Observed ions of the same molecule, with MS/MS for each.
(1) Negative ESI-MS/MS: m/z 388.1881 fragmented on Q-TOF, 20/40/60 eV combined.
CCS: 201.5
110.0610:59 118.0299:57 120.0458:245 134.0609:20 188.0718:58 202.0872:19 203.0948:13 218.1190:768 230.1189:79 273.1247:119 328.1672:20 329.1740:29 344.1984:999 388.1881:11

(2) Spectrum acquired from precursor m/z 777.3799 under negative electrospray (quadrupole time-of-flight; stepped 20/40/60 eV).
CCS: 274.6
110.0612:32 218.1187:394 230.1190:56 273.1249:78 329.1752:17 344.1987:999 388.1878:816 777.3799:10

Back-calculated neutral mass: 389.1954 from 388.1881 as [M-H]-, 389.1936 from 777.3799 as [2M-H]-.
Question: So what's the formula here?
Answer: C20H27N3O5
Question: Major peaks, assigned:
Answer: from the [2M-H]- precursor, 388.1878 C20H26N3O5-; 344.1987 C19H26N3O3-; 273.1249 C15H17N2O3-; 230.1190 C14H16NO2-; 218.1187 C13H16NO2-
Question: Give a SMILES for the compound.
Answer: COc1ccc(C(NC(=O)C2CCCN(C(=O)N3CCCC3)C2)C(=O)O)cc1
